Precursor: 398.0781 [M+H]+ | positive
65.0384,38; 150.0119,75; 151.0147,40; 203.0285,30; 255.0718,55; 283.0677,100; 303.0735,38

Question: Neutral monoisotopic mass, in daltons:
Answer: 397.0708
Question: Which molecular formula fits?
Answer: C17H14F3N3O3S
Question: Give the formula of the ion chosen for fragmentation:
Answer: C17H15F3N3O3S+
Question: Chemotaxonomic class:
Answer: Pyrazoles
Question: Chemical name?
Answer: Deracoxib
Question: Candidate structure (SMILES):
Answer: COc1ccc(-c2cc(C(F)F)nn2-c2ccc(S(N)(=O)=O)cc2)cc1F
Question: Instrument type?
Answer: Orbitrap ID-X
Question: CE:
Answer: NCE 60
